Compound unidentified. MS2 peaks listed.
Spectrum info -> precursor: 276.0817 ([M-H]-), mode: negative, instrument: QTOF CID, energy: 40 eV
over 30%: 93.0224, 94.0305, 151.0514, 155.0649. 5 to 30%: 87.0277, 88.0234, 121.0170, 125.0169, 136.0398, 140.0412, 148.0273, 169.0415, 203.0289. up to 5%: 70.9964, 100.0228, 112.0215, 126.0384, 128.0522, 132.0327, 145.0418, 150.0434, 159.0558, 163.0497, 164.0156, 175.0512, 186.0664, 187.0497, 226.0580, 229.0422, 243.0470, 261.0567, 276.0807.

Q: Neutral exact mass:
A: 277.0885
Q: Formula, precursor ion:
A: C13H14N3O2S-
Q: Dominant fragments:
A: 155.0649 C7H11N2S-, 151.0514 C7H7N2O2-, 140.0412 C6H8N2S-, 94.0305 C5H4NO-, 93.0224 C5H3NO-
Q: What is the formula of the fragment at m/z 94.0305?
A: C5H4NO-
Q: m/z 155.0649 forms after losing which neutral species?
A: C6H3NO2
Q: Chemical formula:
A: C13H15N3O2S
Q: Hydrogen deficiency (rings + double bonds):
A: 8
Q: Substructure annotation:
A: amide, phenol, pyridine, thiazole
Q: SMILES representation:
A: CCc1nc(CN(C)C(=O)c2cccnc2O)cs1
